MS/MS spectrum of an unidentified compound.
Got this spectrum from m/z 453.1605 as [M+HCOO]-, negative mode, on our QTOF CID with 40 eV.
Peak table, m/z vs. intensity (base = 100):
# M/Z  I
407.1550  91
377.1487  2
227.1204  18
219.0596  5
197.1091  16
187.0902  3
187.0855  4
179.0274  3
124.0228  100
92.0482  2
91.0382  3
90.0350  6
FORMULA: C22H24N4O2S
RDBE: 13
GROUPS: amide, benzene ring, pyrazole, thiazole
SMILES: O=C(NCc1nc(C2CC2)cs1)C1CCOC1c1cnn(Cc2ccccc2)c1
